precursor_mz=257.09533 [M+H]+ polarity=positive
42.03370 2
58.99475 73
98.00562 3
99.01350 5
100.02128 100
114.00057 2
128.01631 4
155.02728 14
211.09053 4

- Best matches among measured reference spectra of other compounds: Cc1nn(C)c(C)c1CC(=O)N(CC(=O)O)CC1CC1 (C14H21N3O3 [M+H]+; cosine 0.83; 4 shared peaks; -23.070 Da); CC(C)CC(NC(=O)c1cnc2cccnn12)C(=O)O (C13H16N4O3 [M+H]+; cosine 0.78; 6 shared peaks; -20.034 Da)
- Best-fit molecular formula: C11H16N2O3S
- Molecular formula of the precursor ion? C11H17N2O3S+
- Elucidated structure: Cc1ncc(C(=O)NC(CC(C)C)C(=O)O)s1
- Instrument: Orbitrap ID-X
- Which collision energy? NCE 60
